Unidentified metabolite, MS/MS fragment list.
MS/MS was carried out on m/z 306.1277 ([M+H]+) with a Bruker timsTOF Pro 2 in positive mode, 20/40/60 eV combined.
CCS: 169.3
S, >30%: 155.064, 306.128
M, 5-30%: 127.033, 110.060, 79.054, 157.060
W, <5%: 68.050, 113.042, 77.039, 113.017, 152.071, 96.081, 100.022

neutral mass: 305.1198
precursor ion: C15H20N3O2S+
fragments: 155.064 C7H11N2S+; 127.033 C5H7N2S+; 110.060 C6H8NO+
formula: C15H19N3O2S
rdbe: 8
groups: amide, thiazole
smiles: C1CCc2nc(NC(=O)CCc3c(C)noc3C)sc2C1
